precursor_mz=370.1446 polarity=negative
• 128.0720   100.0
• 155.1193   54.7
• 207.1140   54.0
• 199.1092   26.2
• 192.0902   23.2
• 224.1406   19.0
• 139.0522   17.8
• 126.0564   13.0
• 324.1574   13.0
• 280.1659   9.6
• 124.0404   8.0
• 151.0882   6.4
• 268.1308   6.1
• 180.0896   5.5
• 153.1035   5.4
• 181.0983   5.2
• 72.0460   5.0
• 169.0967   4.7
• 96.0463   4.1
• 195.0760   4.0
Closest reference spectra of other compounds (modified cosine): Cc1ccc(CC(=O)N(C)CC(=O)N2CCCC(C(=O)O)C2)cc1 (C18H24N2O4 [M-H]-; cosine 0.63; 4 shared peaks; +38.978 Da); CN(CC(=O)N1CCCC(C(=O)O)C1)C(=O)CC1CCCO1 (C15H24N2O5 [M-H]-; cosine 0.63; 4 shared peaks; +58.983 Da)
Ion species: [M-H]-
Best-fit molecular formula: C16H25N3O5S
From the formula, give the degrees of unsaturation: 6
Substructure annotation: carboxylic acid, amide, thioether, piperidine
Canonical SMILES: CCC(=O)N1CSCC1C(=O)N(C)CC(=O)N1CCCC(C(=O)O)C1
Instrument: Bruker timsTOF Pro 2
Collision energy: 40 eV
Collision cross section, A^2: 183.1
